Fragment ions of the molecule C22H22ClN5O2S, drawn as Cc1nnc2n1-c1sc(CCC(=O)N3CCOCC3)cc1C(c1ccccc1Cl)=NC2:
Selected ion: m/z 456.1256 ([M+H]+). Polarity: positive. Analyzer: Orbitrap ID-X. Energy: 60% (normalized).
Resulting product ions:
42.0337	8
57.0445	12
70.0284	49
88.0753	23
114.0546	14
204.0588	13
222.0371	8
223.0451	34
258.0139	17
272.0298	32
291.0705	8
292.0779	14
299.0414	8
308.0832	15
327.0468	100
341.0624	9
